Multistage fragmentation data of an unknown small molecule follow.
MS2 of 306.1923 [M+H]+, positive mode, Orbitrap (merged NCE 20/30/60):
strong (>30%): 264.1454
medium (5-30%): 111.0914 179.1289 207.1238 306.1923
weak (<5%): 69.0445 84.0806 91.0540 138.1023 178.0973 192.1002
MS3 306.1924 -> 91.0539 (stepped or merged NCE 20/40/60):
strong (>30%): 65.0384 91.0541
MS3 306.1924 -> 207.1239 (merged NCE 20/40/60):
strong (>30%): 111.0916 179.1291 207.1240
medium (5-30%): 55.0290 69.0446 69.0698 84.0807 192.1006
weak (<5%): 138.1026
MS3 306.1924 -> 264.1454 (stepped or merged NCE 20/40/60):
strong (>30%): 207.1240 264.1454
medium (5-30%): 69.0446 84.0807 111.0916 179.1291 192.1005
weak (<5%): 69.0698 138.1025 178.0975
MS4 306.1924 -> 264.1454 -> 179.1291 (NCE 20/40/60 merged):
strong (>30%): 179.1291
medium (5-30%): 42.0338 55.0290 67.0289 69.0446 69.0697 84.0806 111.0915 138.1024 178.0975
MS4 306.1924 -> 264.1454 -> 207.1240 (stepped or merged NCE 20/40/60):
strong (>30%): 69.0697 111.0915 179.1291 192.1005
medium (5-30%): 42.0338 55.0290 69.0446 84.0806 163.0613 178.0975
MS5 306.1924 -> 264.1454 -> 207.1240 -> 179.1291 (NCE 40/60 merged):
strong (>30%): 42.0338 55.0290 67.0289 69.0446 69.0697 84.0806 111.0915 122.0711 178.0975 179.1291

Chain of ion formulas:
C15H24N5O2+ -(C3H6)-> C12H18N5O2+ -(C3H3NO2)-> C9H15N4+
Molecular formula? C15H23N5O2. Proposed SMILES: CC(C)n1c(N2CCCCC2)nc2c1c(=O)n(C)c(=O)n2C.
